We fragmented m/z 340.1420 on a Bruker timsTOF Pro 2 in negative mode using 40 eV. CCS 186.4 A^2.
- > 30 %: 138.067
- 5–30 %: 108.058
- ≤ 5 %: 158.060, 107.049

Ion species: [M-H]-. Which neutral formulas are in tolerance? C17H19N5O3 (+1.4 ppm), C10H24FN7OS2 (+7.3 ppm), C12H25F2N5S2 (-7.8 ppm), C15H29Cl2NO3 (-9.3 ppm); 45 CHNOPSFCl formulas within 10 ppm. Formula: C17H19N5O3. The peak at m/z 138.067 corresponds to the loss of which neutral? C11H10N2O2. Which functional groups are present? amide, methoxy, urea, benzene ring, pyrimidine. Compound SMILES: c1ccc(C(N)=O)c2c1CN(C(=O)Nc1cc(COC)ncn1)CC2.
